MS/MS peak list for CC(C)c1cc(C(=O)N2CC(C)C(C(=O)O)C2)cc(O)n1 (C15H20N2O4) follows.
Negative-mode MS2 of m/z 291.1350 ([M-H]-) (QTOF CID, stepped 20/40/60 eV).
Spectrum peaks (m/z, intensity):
strong (>30%): 247.1456 291.1363 136.0775
medium (5-30%): 108.0829
weak (<5%): 192.0910
CCS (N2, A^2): 173.6
